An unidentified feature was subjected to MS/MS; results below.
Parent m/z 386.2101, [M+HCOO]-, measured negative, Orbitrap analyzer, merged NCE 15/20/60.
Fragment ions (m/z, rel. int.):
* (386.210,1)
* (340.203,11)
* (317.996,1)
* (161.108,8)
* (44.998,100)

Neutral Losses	CH2O2 (formic acid from the adduct) to 340.203
Formula	C20H27N3O2
Smiles	C1(NC(=O)Nc2ccccc2N2CCCC2)C2CCOC2C12CCC2
